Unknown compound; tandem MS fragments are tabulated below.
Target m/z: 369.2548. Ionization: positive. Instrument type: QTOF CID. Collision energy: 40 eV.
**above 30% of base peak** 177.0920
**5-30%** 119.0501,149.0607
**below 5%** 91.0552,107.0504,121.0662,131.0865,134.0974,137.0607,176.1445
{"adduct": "[M+H]+", "fragments": "177.0920 C11H13O2+; 149.0607 C9H9O2+; 119.0501 C8H7O+; 91.0552 C7H7+", "diagnostic_ions": "91.0552 = benzyl/tropylium", "formula": "C23H32N2O2", "smiles": "CC(NCc1ccccc1CN(C)C(C)C)c1ccc2c(c1)OCCCO2", "name": "[1-(3,4-dihydro-2H-1,5-benzodioxepin-7-yl)ethyl][(2-{[methyl(propan-2-yl)amino]methyl}phenyl)methyl]amine"}
